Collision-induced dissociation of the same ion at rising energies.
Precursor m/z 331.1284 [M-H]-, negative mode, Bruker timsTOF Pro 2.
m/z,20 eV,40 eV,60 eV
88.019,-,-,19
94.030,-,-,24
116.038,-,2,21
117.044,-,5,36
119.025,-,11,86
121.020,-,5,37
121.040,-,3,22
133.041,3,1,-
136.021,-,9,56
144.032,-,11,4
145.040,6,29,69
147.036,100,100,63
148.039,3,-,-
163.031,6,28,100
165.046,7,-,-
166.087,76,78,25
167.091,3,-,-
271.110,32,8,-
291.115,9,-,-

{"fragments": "271.110 C15H15N2O3-; 145.040 C8H5N2O-; 144.032 C8H4N2O-; 121.040 C6H5N2O-; 119.025 C6H3N2O-; 117.044 C7H5N2-; 116.038 C7H4N2-; 94.030 C5H4NO-", "formula": "C15H19F3N2O3", "smiles": "CC1OCCCC1C(=O)NCc1ccncc1OCC(F)(F)F"}
